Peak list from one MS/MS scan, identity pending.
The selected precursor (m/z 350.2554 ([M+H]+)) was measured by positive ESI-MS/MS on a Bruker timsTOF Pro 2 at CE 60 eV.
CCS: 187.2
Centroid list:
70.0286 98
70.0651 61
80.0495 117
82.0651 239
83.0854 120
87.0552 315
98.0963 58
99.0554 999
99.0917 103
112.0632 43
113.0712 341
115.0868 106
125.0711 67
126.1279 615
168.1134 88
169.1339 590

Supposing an [M+H]+ ion, M works out to 350.2554 - 1.0073 = 349.2481 Da.
Exam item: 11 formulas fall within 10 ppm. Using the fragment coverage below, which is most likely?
C18H31N5O2 +1.0 ppm, 100%
C15H32FN5O3 -2.3 ppm, 93%
C16H36N3O3P -3.7 ppm, 93%
C15H35N5O2S -8.7 ppm, 93%
Consensus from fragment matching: C18H31N5O2 (+1.0 ppm error, RDBE 6).
Peak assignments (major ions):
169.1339 C9H17N2O+, loss of C9H15N3O
126.1279 C8H16N+, loss of C10H16N4O2
115.0868 C5H11N2O+, loss of C13H21N3O
113.0712 C5H9N2O+, loss of C13H23N3O
99.0554 C4H7N2O+, loss of C14H25N3O
87.0552 C3H7N2O+, loss of C15H25N3O
83.0854 C6H11+, loss of C12H21N5O2
82.0651 C5H8N+, loss of C13H24N4O2
80.0495 C5H6N+, loss of C13H26N4O2
Substructure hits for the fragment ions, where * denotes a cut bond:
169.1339 *C(=O)NCCN1CCCC(C)C1
126.1279 *CCN1CCCC(C)C1
115.0868 *C(=O)N1CCN(*)CC1
113.0712 *C(=O)N1CCN(*)CC1
Spectrum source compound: N1(C(=O)NCCN2CCCC(C)C2)CCN(Cc2cc(C)on2)CC1, C18H31N5O2.
Any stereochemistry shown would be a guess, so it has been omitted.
